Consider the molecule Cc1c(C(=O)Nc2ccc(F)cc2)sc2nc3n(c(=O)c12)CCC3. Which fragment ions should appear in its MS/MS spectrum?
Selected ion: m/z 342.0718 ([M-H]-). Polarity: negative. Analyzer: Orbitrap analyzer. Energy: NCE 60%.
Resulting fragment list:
(70.9957, 19.9) (79.0185, 2.3) (94.9957, 36.5) (108.9990, 5.5) (145.0769, 100.0) (177.0128, 3.6)(C8H5N2OS-) (177.0491, 3.9)(C9H9N2S-) (205.0441, 46.5)(C10H9N2OS-) (249.0349, 2.1)
